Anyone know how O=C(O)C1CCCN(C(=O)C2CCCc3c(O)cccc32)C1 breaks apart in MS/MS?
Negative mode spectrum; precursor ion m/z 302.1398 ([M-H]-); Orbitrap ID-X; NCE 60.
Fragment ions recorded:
big peaks (>30%): 128.0718 [C6H10NO2-] 147.0816 [C10H11O-] 119.0503 [C8H7O-]
mid-size peaks (5-30%): 173.0610 [C11H9O2-] 145.0660 [C10H9O-]
small peaks (<5%): 143.0503 [C10H7O-]
